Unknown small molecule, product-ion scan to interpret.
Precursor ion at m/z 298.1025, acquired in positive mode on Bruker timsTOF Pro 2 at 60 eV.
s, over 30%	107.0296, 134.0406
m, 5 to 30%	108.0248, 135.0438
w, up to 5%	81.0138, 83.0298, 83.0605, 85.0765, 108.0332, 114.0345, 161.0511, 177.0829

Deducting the [M+H]+ adduct from the precursor gives 298.1025 - 1.0073 = 297.0952 Da.
At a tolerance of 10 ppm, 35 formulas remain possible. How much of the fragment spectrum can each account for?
C13H16FN3O2S +1.7 ppm, 100%
C15H17ClFNO2 +6.9 ppm, 99%
C14H17FNO3P +7.5 ppm, 99%
C15H14F3NO2 -8.2 ppm, 93%
C13H13F2N3O3 +9.2 ppm, 100%
Tie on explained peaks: C13H16FN3O2S vs C13H13F2N3O3. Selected C13H16FN3O2S at +1.7 ppm, RDBE 7.
Assign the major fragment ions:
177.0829 C10H10FN2+, loss of C3H7NO2S
134.0406 C8H5FN+, loss of C5H12N2O2S
107.0296 C7H4F+, loss of C6H13N3O2S
The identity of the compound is CS(=O)(=O)N1CCN(Cc2ccc(C#N)cc2F)CC1, formula C13H16FN3O2S.
